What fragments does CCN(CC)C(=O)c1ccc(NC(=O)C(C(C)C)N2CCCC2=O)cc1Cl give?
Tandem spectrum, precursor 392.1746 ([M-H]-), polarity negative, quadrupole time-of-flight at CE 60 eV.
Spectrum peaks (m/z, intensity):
strong (>30%): 84.046 [C4H6NO-] 189.105 225.078 [C11H14ClN2O-]
medium (5-30%): 92.050 [C6H6N-] 120.043 159.056 [C9H7N2O-] 174.054 190.100 214.073 251.058 [C12H12ClN2O2-] 257.126 [C15H17N2O2-] 284.100 312.142 348.112 [C17H19ClN3O3-] 364.138
weak (<5%): 362.121
